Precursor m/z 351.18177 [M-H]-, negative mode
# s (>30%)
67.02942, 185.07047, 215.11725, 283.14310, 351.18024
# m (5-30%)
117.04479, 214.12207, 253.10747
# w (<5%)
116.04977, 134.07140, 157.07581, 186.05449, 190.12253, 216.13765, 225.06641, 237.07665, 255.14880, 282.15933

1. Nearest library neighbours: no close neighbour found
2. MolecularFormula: C20H24N4O2
3. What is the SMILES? Cc1oc(-c2ccc(NC(=O)CC(C)(C)C)cc2)nc1Cn1cccn1
4. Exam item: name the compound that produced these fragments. 3,3-DIMETHYL-N-(4-{5-METHYL-4-[(1H-PYRAZOL-1-YL)METHYL]-1,3-OXAZOL-2-YL}PHENYL)BUTANAMIDE
5. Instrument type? Orbitrap ID-X
6. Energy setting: NCE 45%
